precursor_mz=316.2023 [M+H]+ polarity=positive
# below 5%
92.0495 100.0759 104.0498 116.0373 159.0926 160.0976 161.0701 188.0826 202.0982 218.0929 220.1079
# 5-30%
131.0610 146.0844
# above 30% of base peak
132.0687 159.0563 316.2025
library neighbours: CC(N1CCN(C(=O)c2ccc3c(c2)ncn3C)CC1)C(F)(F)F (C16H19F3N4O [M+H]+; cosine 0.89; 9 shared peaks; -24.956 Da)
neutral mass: 315.1947
candidate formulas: C10H27ClFN7O (+0.2 ppm), C18H25N3O2 (+1.1 ppm), C15H29N3O2S (-9.6 ppm); 18 CHNOPSFCl formulas within 10 ppm
formula: C18H25N3O2
precursor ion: C18H26N3O2+
fragments: 202.0982 C11H12N3O+; 161.0701 C9H9N2O+; 159.0563 C9H7N2O+; 132.0687 C8H8N2+; 131.0610 C8H7N2+
groups: amide; benzene ring; imidazole
smiles: CC(C)CC1CCOCCN1C(=O)c1ccc2c(c1)ncn2C
instrument: Bruker timsTOF Pro 2
collision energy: 20/40/60 eV combined
ccs: 184.4
